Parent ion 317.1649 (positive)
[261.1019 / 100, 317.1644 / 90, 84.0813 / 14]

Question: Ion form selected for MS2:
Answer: [M+H]+
Question: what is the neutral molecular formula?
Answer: C13H24N4O3S
Question: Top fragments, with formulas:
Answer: 261.1019 C9H17N4O3S+, 84.0813 C5H10N+
Question: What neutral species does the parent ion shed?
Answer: C4H8 (butene) to 261.1019
Question: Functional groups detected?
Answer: tertiary amine; sulfonamide; piperidine
Question: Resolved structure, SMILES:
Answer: Cc1onc(N)c1S(=O)(=O)NC1CCN(C(C)(C)C)CC1
Question: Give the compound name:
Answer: 3-amino-N-(1-tert-butylpiperidin-4-yl)-5-methyl-1,2-oxazole-4-sulfonamide
Question: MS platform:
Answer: Bruker timsTOF Pro 2
Question: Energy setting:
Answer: 20 eV
Question: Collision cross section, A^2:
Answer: 170.6
